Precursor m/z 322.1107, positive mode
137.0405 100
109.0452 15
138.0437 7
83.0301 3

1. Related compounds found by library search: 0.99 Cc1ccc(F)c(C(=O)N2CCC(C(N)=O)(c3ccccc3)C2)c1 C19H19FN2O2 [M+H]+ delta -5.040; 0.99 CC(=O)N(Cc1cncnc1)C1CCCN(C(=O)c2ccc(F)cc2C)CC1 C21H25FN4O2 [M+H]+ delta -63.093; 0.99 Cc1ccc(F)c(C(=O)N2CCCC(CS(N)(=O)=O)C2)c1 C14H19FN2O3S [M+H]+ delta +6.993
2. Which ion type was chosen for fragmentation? [M+H]+
3. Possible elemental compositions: C17H12FN5O (+2.6 ppm), C9H16F5N5S (-3.8 ppm), C8H19Cl2F2N7 (-4.0 ppm), C13H21Cl2N3O2 (+7.3 ppm); 49 CHNOPSFCl formulas within 10 ppm
4. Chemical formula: C17H12FN5O
5. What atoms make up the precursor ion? C17H13FN5O+
6. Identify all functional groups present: amide, nitrile, benzene ring, pyridine, pyrazole, aryl fluoride
7. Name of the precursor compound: N-[1-(3-cyanopyridin-2-yl)-1H-pyrazol-4-yl]-2-fluoro-4-methylbenzamide
8. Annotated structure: Cc1ccc(C(=O)Nc2cnn(-c3ncccc3C#N)c2)c(F)c1
9. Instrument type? Bruker timsTOF Pro 2
10. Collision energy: 40 eV
11. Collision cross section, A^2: 176.6
